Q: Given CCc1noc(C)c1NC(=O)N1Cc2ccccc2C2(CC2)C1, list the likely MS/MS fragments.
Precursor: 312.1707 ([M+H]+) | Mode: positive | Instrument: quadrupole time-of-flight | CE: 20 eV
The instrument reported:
mz,intensity,formula
128.063,5,C10H8+
130.066,2,C9H8N+
143.086,49,C11H11+
153.066,3,C7H9N2O2+
158.097,21,C11H12N+
160.113,100,C11H14N+
186.092,60,C12H12NO+
215.118,29,
312.171,4,C18H22N3O2+
Ion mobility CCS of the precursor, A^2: 178.0
